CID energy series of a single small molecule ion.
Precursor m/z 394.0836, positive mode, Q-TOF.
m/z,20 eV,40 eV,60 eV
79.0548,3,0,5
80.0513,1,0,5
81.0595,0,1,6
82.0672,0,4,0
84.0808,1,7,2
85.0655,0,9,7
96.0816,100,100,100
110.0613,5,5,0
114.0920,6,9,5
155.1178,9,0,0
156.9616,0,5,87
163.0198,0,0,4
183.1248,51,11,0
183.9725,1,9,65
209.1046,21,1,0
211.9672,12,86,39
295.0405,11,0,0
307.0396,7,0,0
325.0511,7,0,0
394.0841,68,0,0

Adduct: [M+H]+
Fragments: 295.0405 C14H13Cl2N2O+, 211.9672 C9H4Cl2NO+, 183.9725 C8H4Cl2N+, 183.1248 C8H15N4O+, 96.0816 C6H10N+
Formula: C17H17Cl2N5O2
Smiles: O=C(c1cc2c(Cl)c(Cl)ccc2[nH]1)N1CCCC(O)(Cn2ccnn2)C1
Name: 1-(4,5-dichloro-1H-indole-2-carbonyl)-3-[(1H-1,2,3-triazol-1-yl)methyl]piperidin-3-ol
